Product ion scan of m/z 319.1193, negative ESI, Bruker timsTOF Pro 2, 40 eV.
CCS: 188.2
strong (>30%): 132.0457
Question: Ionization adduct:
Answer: [M-H]-
Question: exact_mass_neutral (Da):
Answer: 320.1273
Question: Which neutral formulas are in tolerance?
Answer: C18H16N4O2 (-2.3 ppm), C12H22Cl2N6 (-5.4 ppm), C12H24Cl2F2N2O (+10.0 ppm); 51 CHNOPSFCl formulas within 10 ppm
Question: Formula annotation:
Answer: C18H16N4O2
Question: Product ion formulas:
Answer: 132.0457 C8H6NO-
Question: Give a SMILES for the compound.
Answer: Cc1ccc2oc(C(=O)N(C)Cc3nc4ccccc4[nH]3)cc2n1
Question: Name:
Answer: N-[(1H-1,3-benzodiazol-2-yl)methyl]-N,5-dimethylfuro[3,2-b]pyridine-2-carboxamide
